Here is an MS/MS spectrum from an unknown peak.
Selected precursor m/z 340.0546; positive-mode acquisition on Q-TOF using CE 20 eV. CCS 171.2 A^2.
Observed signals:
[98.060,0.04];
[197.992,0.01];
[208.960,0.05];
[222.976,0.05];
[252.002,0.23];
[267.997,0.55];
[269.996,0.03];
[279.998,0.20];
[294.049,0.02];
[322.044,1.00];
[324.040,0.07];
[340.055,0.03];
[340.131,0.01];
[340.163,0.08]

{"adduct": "[M+H]+", "formula": "C15H18BrNO3", "smiles": "CCC(O)CN1C(=O)CC(C)(c2ccc(Br)cc2)C1=O"}
